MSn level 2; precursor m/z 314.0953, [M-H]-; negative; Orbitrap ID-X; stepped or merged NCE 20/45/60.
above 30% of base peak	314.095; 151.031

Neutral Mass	315.1026
Candidate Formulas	C18H18ClNO2 (-0.1 ppm), C17H18NO3P (+0.5 ppm), C13H15F2N3O4 (-1.5 ppm), C13H18ClF4NO (+4.0 ppm), C8H18FN5O5S (+4.2 ppm); 24 CHNOPSFCl formulas within 5 ppm
Formula	C18H18ClNO2
Groups	carboxylic acid, tertiary amine, benzene ring, pyrrolidine, aryl chloride
Smiles	O=C(O)C1CN(Cc2ccccc2)CC1c1ccc(Cl)cc1
